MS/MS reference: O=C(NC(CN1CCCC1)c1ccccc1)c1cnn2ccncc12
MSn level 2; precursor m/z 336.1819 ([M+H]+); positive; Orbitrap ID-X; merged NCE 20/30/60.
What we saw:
strong (>30%) | 146.0345 [C7H4N3O+], 265.1082 [C15H13N4O+]
medium (5-30%) | 103.0538 [C8H7+], 105.0695 [C8H9+], 174.1275 [C12H16N+], 336.1819 [C19H22N5O+]
weak (<5%) | 72.0805 [C4H10N+], 91.0539 [C7H7+], 132.0803 [C9H10N+]
